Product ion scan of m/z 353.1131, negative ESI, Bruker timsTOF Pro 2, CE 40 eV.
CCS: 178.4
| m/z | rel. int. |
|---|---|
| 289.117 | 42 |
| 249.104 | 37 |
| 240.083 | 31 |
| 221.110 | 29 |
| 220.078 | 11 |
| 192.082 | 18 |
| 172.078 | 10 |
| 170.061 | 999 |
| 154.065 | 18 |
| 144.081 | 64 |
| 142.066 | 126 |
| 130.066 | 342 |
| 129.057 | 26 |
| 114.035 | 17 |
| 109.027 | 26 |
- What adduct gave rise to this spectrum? [M-H]-
- Neutral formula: C17H17F3N2O3
- Which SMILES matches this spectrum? Cc1cc2ccccc2n1CC(=O)N1CCC(C(=O)O)(C(F)(F)F)C1
